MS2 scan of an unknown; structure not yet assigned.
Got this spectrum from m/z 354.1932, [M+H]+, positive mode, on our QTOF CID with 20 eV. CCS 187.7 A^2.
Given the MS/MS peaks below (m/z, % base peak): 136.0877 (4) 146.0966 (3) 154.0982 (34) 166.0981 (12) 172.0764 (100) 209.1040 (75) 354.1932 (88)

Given [M+H]+, one obtains M = 354.1932 - 1.0073 = 353.1859 Da.
34 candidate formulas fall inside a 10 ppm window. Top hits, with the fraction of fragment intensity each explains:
C16H24FN5O3 -1.1 ppm, 100%
C19H23N5O2 +2.1 ppm, 100%
C17H28N3O3P -2.6 ppm, 100%
Equal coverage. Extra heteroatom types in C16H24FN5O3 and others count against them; C19H23N5O2 stands (+2.1 ppm, RDBE 11).
Can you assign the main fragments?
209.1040 C9H13N4O2+, loss of C10H11N
172.0764 C11H10NO+, loss of C8H14N4O
166.0981 C8H12N3O+, loss of C11H12N2O
154.0982 C7H12N3O+, loss of C12H12N2O
136.0877 C7H10N3+, loss of C12H14N2O2
Here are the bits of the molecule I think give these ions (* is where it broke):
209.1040 *C(=O)NCC1CCOC1c1nnc(C)[nH]1
172.0764 *C(=O)c1cc2ccccc2n1CC
166.0981 *CC1CCOC1c1nnc(C)[nH]1
154.0982 *C1CCOC1c1nnc(C)[nH]1
Pretty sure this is 1-ethyl-N-{[(2S,3S)-2-(5-methyl-4H-1,2,4-triazol-3-yl)oxolan-3-yl]methyl}-1H-indole-2-carboxamide, C19H23N5O2, SMILES CCn1c(C(=O)NCC2CCOC2c2nnc(C)[nH]2)cc2ccccc21.
